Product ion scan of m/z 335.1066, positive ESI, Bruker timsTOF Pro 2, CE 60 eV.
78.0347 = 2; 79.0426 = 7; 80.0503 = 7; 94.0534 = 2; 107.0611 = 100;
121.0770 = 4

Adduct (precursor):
[M+H]+
Formulas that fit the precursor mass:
C24H14O2 (-0.2 ppm), C16H18N2O4S (+1.8 ppm), C11H13F3N6O3 (-2.4 ppm); 88 CHNOPSFCl formulas within 10 ppm
Which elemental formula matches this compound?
C16H18N2O4S
Write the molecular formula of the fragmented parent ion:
C16H19N2O4S+
Write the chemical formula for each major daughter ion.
107.0611 C6H7N2+; 80.0503 C5H6N+; 79.0426 C5H5N+
Groups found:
ester; sulfonamide; benzene ring; pyridine
Proper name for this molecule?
ethyl 4-[ethyl(pyridin-4-yl)sulfamoyl]benzoate
Can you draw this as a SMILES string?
CCOC(=O)c1ccc(S(=O)(=O)N(CC)c2ccncc2)cc1
